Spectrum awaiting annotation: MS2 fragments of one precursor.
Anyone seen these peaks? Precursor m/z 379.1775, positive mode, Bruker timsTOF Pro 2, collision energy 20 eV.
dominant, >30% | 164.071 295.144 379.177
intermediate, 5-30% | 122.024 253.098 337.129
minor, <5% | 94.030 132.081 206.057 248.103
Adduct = [M+H]+
Formula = C21H22N4O3
Name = 3-(5-methyl-1,3,4-oxadiazol-2-yl)-2-[5-(propan-2-yloxy)pyridine-3-carbonyl]-1,2,3,4-tetrahydroisoquinoline
Smiles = Cc1nnc(C2Cc3ccccc3CN2C(=O)c2cncc(OC(C)C)c2)o1
